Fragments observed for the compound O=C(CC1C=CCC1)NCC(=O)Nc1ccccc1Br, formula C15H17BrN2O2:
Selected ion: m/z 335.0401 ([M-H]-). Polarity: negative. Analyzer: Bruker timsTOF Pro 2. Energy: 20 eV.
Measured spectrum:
mz,intensity
78.9193,430
97.0176,52
164.0712,435
169.9612,621
226.9823,741
335.0406,999
Ion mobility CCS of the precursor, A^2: 171.7
